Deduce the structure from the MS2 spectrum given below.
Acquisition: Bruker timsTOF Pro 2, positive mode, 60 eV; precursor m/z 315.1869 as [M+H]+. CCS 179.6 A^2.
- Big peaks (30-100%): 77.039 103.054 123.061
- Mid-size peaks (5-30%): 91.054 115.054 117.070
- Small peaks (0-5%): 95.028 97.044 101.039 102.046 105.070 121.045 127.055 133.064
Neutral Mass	314.1794
Precursor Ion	C19H24FN2O+
Fragments	123.061 C8H8F+; 115.054 C9H7+; 103.054 C8H7+; 91.054 C7H7+; 77.039 C6H5+
Diagnostic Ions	91.054 = benzyl/tropylium; 77.039 = phenyl
Formula	C19H23FN2O
Rdbe	9
Groups	amide, primary amine, benzene ring, aryl fluoride
Smiles	CC(c1ccc(F)cc1)N(C)C(=O)CCC(N)c1ccccc1
